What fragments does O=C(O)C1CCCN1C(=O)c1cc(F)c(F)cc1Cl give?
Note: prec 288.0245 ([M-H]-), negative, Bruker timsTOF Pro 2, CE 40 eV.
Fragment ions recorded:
<pre>
mass=208.058 | abundance=1.000 | annotation=C11H8F2NO-
mass=204.023 | abundance=0.046 | annotation=C11H7ClNO-
mass=188.052 | abundance=0.352 | annotation=C11H7FNO-
mass=180.026 | abundance=0.824
mass=179.031 | abundance=0.396 | annotation=C10H5F2O-
mass=168.047 | abundance=0.058
mass=160.056 | abundance=0.145
mass=140.050 | abundance=0.068
mass=133.046 | abundance=0.076
mass=132.025 | abundance=0.041
mass=113.039 | abundance=0.034
mass=113.022 | abundance=0.062 | annotation=C6H3F2-
</pre>
